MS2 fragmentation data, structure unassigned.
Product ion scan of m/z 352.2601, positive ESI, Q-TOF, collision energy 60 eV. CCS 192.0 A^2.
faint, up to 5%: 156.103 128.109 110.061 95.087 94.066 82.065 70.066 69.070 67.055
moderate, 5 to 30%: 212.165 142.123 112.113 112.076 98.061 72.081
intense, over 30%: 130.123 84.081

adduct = [M+H]+
neutral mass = 351.2522
diagnostic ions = 84.081 = tetrahydropyridinium (piperidine type)
formula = C19H33N3O3
rdbe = 5
smiles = CC1COC(C)(C)CN1C(=O)C1CCCN(C(=O)NC2CCCC2)C1
